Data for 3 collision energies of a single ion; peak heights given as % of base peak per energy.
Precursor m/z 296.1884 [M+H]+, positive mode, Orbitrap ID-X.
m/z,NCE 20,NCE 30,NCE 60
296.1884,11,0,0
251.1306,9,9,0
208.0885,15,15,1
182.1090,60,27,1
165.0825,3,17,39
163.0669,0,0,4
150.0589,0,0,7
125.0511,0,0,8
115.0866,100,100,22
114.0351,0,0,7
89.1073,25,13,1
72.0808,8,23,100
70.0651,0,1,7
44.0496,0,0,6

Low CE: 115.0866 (C5H11N2O+) most intense. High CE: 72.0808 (C4H10N+) most intense.
Question: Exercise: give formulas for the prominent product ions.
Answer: 208.0885 C10H11FN3O+; 182.1090 C9H13FN3+; 165.0825 C9H10FN2+; 115.0866 C5H11N2O+; 89.1073 C4H13N2+; 72.0808 C4H10N+
Question: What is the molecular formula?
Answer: C14H22FN5O
Question: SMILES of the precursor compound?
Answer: CN(C)CCNC(=O)NC1CCN(c2ncccc2F)C1
